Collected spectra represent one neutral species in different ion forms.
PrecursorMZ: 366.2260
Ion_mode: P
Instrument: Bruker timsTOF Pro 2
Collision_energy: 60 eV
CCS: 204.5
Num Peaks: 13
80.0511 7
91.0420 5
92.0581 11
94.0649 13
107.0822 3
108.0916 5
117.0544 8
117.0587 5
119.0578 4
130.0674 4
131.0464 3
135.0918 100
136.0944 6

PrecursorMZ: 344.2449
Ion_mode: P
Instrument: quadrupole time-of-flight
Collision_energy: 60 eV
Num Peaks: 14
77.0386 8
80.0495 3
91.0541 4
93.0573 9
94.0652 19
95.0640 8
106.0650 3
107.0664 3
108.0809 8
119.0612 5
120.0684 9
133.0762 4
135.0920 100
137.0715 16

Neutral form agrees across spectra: 343.2368 from 366.2260 as [M+Na]+, 343.2376 from 344.2449 as [M+H]+.
- From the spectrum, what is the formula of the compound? C19H29N5O
- Note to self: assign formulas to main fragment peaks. from the [M+Na]+ precursor, 135.0918 C8H11N2+, 117.0587 C8H7N+, 117.0544 C6H8NNa+, 94.0649 C6H8N+, 80.0511 C5H6N+
- Give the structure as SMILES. n1(C)ncc2c1CCCC2NC(=O)c1cc(C(C)C)n(C(C)(C)C)n1
